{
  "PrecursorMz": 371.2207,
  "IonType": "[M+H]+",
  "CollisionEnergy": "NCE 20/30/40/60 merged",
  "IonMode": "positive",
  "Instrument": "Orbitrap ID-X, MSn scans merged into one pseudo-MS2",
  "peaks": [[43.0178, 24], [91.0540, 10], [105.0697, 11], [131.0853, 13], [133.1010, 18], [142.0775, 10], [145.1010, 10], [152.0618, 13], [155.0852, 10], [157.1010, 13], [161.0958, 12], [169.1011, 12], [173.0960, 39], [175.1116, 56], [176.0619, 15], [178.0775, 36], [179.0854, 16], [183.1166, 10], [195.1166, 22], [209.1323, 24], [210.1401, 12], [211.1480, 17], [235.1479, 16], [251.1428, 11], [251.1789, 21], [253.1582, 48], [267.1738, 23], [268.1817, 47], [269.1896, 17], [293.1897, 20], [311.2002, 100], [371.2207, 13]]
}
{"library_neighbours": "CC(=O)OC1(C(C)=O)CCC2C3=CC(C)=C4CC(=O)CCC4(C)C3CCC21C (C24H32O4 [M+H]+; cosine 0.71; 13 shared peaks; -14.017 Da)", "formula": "C23H30O4", "fragments": "311.2002 C21H27O2+, 268.1817 C19H24O+, 253.1582 C18H21O+, 175.1116 C12H15O+, 173.0960 C12H13O+", "neutral_losses": "C2H4O2 (acetic acid) to 311.2002", "class": "Pregnane steroids", "groups": "ester, ketone, steroid-type tetracycle", "name": "Nomegestrol acetate", "smiles": "C1CC(=O)C=C2C(C)=CC3C(CCC4(C)C3CCC4(OC(C)=O)C(C)=O)C12"}
